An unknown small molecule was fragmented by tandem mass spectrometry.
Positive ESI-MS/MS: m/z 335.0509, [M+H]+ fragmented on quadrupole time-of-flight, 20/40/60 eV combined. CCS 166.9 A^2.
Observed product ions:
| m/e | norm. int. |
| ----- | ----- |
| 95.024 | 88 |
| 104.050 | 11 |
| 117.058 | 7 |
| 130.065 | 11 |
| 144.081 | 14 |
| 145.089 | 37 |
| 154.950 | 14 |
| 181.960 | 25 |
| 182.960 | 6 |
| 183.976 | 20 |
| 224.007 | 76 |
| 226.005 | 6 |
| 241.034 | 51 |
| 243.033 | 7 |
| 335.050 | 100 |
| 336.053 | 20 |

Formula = C14H15BrN4O
Rdbe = 9
Groups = amide; aniline nitrogen; benzene ring; pyrrolidine; pyrazole; aryl bromide
Name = N-[1-(2-bromophenyl)pyrrolidin-3-yl]-1H-pyrazole-4-carboxamide
Smiles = O=C(NC1CCN(c2ccccc2Br)C1)c1cn[nH]c1
